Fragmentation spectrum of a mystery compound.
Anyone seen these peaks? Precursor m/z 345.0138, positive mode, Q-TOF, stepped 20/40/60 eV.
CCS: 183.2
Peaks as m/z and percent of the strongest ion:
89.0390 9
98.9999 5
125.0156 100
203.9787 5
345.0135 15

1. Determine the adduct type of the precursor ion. [M+H]+
2. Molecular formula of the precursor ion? C13H14ClN2O3S2+
3. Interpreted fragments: 203.9787 C6H6NO3S2+, 125.0156 C7H6Cl+, 89.0390 C7H5+
4. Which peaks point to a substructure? 125.0156 = chlorobenzyl
5. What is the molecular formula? C13H13ClN2O3S2
6. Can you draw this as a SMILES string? CNS(=O)(=O)c1csc(C(=O)NCc2cccc(Cl)c2)c1
